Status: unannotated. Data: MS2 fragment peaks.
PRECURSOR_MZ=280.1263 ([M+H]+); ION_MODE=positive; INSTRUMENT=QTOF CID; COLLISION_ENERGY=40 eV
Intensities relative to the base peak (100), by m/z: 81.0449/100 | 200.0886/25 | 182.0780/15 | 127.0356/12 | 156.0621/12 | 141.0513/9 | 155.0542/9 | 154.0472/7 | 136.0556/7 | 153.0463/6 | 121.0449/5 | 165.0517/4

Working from [M+H]+: M = 280.1263 - 1.0073 = 279.1190 Da.
Accurate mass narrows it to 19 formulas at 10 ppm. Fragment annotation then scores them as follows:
C9H21N5OS2 +1.0 ppm, 92%
C11H16F3N3O2 -1.6 ppm, 83%
C14H15F2N3O +2.5 ppm, 100%
C8H17N5O6 +4.1 ppm, 92%
C7H12F3N9 +8.1 ppm, 85%
The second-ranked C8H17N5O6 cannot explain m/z 136.0556, whereas C14H15F2N3O assigns it as C8H7FN+.
Fragment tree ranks C14H15F2N3O first (+2.5 ppm, RDBE 8).
Sub-formulas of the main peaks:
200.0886 C10H12F2NO+, loss of C4H4N2
182.0780 C10H10F2N+, loss of C4H6N2O
156.0621 C8H8F2N+, loss of C6H8N2O
155.0542 C8H7F2N+, loss of C6H9N2O
141.0513 C8H7F2+, loss of C6H9N3O
127.0356 C7H5F2+, loss of C7H11N3O
81.0449 C4H5N2+, loss of C10H11F2NO
Suggested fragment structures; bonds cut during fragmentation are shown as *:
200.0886 *N1CCOC(c2ccc(F)cc2F)C1
141.0513 *CC(*)c1ccc(F)cc1F
127.0356 *C(*)c1ccc(F)cc1F
81.0449 *Cc1c[nH]cn1
Structure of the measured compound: 2-(2,4-difluorophenyl)-4-[(1H-imidazol-4-yl)methyl]morpholine, C14H15F2N3O, C1CN(Cc2c[nH]cn2)CC(c2ccc(F)cc2F)O1.
